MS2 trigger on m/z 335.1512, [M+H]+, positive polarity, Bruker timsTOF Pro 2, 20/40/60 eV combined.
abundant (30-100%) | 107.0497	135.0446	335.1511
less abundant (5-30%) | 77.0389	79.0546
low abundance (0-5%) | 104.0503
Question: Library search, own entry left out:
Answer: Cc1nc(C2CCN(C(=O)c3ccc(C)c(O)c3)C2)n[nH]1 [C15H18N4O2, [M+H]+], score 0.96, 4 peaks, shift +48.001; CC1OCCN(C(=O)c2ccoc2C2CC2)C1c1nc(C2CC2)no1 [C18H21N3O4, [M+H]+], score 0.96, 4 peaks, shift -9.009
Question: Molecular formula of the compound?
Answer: C19H18N4O2
Question: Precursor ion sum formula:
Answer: C19H19N4O2+
Question: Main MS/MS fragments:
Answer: 135.0446 C8H7O2+; 107.0497 C7H7O+; 77.0389 C6H5+
Question: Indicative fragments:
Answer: 77.0389 = phenyl
Question: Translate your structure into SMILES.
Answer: Cc1ccc(C(=O)N2CCn3c(nnc3-c3ccccc3)C2)cc1O
Question: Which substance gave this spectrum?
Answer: 2-methyl-5-{3-phenyl-5H,6H,7H,8H-[1,2,4]triazolo[4,3-a]pyrazine-7-carbonyl}phenol
